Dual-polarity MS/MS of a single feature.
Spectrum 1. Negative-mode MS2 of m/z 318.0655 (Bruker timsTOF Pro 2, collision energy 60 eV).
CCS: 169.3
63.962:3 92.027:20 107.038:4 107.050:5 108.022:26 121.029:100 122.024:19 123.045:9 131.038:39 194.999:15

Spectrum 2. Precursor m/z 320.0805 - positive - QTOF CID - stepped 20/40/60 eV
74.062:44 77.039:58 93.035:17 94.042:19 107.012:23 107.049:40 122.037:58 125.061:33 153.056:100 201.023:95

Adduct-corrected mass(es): 319.0728 from 318.0655 as [M-H]-, 319.0732 from 320.0805 as [M+H]+.
Formula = C12H17NO7S
Fragments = from the [M-H]- precursor, 123.045 C7H7O2-, 121.029 C7H5O2-, 107.050 C7H7O-, 92.027 C6H4O-
Smiles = COCC(NS(=O)(=O)c1ccc(OC)cc1OC)C(=O)O
Name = 2-(2,4-dimethoxybenzenesulfonamido)-3-methoxypropanoic acid
